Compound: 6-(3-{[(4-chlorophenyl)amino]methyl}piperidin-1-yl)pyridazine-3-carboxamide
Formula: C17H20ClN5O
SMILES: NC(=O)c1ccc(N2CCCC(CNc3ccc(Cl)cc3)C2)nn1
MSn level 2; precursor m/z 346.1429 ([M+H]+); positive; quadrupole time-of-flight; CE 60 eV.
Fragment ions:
> 140.0268	100%
> 165.0776	82%
> 93.0454	36%
> 148.0513	35%
> 111.0005	25%
> 122.0720	18%
> 151.0620	17%
> 77.0395	16%
> 105.0580	15%
> 120.0565	15%
> 108.0532	15%
> 79.0299	14%
> 104.0499	14%
> 130.0658	13%
> 154.0423	11%
> 112.0079	11%
CCS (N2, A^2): 180.3
